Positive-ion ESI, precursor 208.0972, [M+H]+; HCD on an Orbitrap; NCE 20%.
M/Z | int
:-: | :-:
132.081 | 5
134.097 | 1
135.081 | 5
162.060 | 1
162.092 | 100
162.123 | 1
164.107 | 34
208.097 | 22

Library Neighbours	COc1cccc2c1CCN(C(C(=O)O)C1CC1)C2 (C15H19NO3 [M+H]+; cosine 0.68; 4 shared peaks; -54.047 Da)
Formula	C11H13NO3
Precursor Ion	C11H14NO3+
Smiles	c1ccc2c(c1OC)CCNC2C(=O)O
